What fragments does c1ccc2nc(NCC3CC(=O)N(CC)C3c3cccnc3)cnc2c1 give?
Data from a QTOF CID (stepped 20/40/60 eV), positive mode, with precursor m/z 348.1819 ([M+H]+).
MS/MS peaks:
348.183	100
158.072	46
191.119	33
119.063	30
129.046	27
118.066	21
146.062	12
CCS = 182.9
